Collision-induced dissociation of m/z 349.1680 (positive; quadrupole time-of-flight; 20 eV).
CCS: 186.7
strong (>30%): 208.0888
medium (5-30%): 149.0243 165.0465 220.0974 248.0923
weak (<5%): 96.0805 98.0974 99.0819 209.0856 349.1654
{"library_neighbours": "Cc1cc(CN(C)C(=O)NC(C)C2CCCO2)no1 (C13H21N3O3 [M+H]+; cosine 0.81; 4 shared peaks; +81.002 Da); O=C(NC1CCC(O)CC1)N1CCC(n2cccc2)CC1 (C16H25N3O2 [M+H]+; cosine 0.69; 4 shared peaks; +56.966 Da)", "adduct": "[M+H]+", "formula": "C17H21FN4O3", "groups": "alcohol, urea, benzene ring, aryl fluoride", "smiles": "CC(NC(=O)NC1CC(O)C1(C)C)c1nc(-c2cccc(F)c2)no1", "name": "1-{1-[3-(3-fluorophenyl)-1,2,4-oxadiazol-5-yl]ethyl}-3-(3-hydroxy-2,2-dimethylcyclobutyl)urea"}
